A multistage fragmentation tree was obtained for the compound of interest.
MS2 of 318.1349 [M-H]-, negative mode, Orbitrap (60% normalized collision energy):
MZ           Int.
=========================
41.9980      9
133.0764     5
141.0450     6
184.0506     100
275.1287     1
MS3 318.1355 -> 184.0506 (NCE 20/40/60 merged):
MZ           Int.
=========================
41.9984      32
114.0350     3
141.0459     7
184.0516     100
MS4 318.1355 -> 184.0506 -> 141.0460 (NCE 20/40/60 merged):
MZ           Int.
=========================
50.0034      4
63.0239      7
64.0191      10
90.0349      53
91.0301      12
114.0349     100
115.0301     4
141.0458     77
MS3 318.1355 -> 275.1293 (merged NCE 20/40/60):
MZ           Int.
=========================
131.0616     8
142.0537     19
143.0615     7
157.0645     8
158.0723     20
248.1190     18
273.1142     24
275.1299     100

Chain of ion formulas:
C18H16N5O- -(C8H10N2)-> C10H6N3O- -(CHNO)-> C9H5N2-
C18H16N5O- -(CHNO)-> C17H15N4-
1. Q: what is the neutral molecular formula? C18H17N5O
2. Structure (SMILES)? O=C(Nc1cccc(-c2ccn[nH]2)c1)c1ncnc2c1CCCC2
